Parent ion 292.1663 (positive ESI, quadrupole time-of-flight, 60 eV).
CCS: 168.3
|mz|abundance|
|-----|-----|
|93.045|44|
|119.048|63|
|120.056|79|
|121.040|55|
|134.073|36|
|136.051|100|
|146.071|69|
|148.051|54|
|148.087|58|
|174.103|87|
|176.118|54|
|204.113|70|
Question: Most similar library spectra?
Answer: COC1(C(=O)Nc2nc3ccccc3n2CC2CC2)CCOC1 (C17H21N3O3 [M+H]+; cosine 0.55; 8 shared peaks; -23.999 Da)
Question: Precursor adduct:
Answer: [M+H]+
Question: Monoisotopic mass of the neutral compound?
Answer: 291.1583
Question: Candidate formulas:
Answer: C15H21N3O3 (+2.5 ppm), C10H22ClN7O (+5.5 ppm), C9H22N7O2P (+6.1 ppm), C10H19F2N7O (-9.9 ppm); 15 CHNOPSFCl formulas within 10 ppm
Question: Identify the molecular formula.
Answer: C15H21N3O3
Question: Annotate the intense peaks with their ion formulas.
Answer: 204.113 C11H14N3O+, 174.103 C10H12N3+, 146.071 C8H8N3+, 136.051 C6H6N3O+, 120.056 C6H6N3+
Question: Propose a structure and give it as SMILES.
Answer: c1cc(N2CCCCC2)c(NC(=O)C2COCCO2)cn1
Question: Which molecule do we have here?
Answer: N-[4-(piperidin-1-yl)pyridin-3-yl]-1,4-dioxane-2-carboxamide
